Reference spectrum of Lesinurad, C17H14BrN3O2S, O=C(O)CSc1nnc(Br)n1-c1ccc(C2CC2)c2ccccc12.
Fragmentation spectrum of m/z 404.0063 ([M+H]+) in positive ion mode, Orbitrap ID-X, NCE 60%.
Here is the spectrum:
105.9286 999
132.9396 755
152.0622 89 C12H8+
165.0701 282 C13H9+
166.0779 154 C13H10+
167.0858 376 C13H11+
178.0782 81
179.0858 100
180.0810 107
181.0884 59
192.0811 95
194.0967 67
204.0813 103
206.0844 90
207.0922 67
219.0923 152 C15H11N2+
220.1000 73
221.1080 162
225.0611 90
278.0755 91 C16H12N3S+
